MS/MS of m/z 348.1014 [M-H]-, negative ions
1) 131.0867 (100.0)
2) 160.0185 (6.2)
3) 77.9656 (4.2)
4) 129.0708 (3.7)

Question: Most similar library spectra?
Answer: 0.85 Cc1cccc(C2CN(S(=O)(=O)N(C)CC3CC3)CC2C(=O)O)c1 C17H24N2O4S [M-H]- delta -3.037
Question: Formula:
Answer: C16H19N3O4S
Question: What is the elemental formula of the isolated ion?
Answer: C16H18N3O4S-
Question: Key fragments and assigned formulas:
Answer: 160.0185 C4H6N3O2S-; 131.0867 C10H11-; 129.0708 C10H9-; 77.9656 NO2S-
Question: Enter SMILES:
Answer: C1(c2cccc(C)c2)CN(S(=O)(=O)c2cnn(C)c2)CC1C(=O)O
Question: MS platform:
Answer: Bruker timsTOF Pro 2
Question: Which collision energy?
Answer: 40 eV
Question: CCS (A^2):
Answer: 179.7
